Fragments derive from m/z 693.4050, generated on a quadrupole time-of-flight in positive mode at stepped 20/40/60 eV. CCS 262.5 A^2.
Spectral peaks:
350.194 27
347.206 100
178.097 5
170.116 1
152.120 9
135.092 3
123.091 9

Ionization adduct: [2M+H]+
Determine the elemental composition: C16H25F3N4O
Determine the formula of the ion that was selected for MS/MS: C32H51F6N8O2+
Assigned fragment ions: 347.206 C16H26F3N4O+; 178.097 C9H12N3O+; 135.092 C8H11N2+; 123.091 C7H11N2+
Tentative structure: Cn1cc(C2CCN(C(=O)NC(CC(C)(C)C)C(F)(F)F)C2)cn1
Which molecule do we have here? 3-(1-methyl-1H-pyrazol-4-yl)-N-(1,1,1-trifluoro-4,4-dimethylpentan-2-yl)pyrrolidine-1-carboxamide
